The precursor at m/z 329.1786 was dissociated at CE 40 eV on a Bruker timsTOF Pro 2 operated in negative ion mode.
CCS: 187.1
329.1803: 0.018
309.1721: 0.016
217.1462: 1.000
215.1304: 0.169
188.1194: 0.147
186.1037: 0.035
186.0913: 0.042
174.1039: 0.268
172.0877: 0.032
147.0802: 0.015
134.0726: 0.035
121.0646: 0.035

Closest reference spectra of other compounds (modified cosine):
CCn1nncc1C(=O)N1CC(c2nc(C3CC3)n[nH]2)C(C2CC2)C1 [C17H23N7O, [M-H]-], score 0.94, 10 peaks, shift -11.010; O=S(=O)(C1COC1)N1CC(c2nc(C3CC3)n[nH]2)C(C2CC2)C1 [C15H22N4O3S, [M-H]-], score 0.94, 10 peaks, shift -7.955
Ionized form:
[M-H]-
Exact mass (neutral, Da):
330.1856
Which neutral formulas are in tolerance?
C18H23FN4O (+0.9 ppm), C16H28FN2O2P (-4.1 ppm), C17H28ClFN2O (-4.7 ppm), C18H28F2OS (+9.0 ppm); 31 CHNOPSFCl formulas within 10 ppm
Best-fit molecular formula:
C18H23FN4O
Structural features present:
amide, pyrrolidine
Please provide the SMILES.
N1(C(=O)C(F)=C2CCC2)CC(c2nc(C3CC3)n[nH]2)C(C2CC2)C1
